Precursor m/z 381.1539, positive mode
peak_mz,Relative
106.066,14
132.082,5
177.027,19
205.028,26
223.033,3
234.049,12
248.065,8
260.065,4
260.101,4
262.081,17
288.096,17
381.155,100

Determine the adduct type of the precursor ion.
[M+H]+
exact_mass_neutral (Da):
380.1460
Candidate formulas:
C13H22F6N4S (-0.8 ppm), C18H19F3N4O2 (+1.6 ppm), C12H22ClFN8O3 (-5.6 ppm), C13H20N10O2S (-6.6 ppm); 110 CHNOPSFCl formulas within 10 ppm
Write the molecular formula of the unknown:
C18H19F3N4O2
Fragment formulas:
288.096 C12H13F3N3O2+; 262.081 C10H11F3N3O2+; 260.101 C11H13F3N3O+; 260.065 C10H9F3N3O2+; 248.065 C9H9F3N3O2+; 234.049 C8H7F3N3O2+; 177.027 C6H4F3N2O+
Please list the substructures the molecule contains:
amide, aniline nitrogen, benzene ring, trifluoromethyl
Structure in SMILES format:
C(F)(F)(F)COc1ccc(C(=O)N2CCCN(c3ccccc3)CC2)nn1
Instrument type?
Bruker timsTOF Pro 2
Which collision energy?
stepped 20/40/60 eV
CCS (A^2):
180.3
